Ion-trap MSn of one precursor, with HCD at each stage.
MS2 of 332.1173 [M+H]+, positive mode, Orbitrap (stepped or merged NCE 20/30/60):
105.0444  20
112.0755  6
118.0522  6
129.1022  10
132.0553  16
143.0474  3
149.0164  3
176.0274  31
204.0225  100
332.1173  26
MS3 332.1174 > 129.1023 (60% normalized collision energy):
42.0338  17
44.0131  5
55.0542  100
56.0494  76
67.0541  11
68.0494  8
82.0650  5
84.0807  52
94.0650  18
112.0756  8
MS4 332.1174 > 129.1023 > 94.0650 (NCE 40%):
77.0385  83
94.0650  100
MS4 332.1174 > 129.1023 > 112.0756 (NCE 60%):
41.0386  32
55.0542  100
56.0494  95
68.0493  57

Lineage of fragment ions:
C15H18N5O2S+ -(C9H5N3OS)-> C6H13N2O+ -(H5NO)-> C6H8N+
C15H18N5O2S+ -(C9H5N3OS)-> C6H13N2O+ -(H3N)-> C6H10NO+
1. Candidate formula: C15H17N5O2S
2. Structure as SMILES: NC(=O)C1CCN(C(=O)c2snc(-c3ccccn3)c2N)CC1
3. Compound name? 1-[4-AMINO-3-(PYRIDIN-2-YL)-1,2-THIAZOLE-5-CARBONYL]PIPERIDINE-4-CARBOXAMIDE
